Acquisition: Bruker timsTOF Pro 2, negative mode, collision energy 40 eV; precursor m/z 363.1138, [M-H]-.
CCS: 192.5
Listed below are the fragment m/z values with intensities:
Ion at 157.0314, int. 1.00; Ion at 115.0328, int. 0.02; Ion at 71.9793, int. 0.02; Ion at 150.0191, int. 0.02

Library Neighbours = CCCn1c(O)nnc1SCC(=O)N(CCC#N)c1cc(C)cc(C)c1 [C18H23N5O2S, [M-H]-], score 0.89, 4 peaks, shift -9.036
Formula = C16H20N4O4S
Smiles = CCCn1c(O)nnc1SC(C)C(=O)Nc1ccc2c(c1)OCCO2
Name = N-(2,3-dihydro-1,4-benzodioxin-6-yl)-2-[(5-hydroxy-4-propyl-4H-1,2,4-triazol-3-yl)sulfanyl]propanamide
